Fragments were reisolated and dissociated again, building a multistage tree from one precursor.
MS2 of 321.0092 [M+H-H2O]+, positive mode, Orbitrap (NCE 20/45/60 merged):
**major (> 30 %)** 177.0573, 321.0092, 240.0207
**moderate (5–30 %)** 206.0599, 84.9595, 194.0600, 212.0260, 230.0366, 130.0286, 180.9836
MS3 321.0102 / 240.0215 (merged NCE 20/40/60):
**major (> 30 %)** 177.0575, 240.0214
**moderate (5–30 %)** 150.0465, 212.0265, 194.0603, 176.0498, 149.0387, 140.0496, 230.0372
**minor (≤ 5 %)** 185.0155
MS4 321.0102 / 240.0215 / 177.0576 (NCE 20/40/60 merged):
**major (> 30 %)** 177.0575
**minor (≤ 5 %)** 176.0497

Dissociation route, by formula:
C14H10ClN2O3S+, minus H3NO2S gives C14H7ClNO+, minus CClO gives C13H7N+
1. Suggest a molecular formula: C14H11ClN2O4S
2. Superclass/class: Organoheterocyclic compounds > Isoindoles and derivatives > Isoindolines
3. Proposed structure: c1(S(N)(=O)=O)cc(C2(O)NC(=O)c3ccccc32)ccc1Cl
4. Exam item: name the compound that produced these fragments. chlorthalidone
